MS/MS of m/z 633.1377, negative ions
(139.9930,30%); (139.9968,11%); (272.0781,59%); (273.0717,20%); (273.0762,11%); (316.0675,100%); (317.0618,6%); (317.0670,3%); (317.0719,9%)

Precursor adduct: [2M-H]-. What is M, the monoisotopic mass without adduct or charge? 317.0722. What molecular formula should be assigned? C16H15NO4S. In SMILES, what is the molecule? CC1CN(S(=O)(=O)c2ccc(C(=O)O)cc2)c2ccccc21. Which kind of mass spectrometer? Bruker timsTOF Pro 2. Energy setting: 40 eV. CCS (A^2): 228.7.
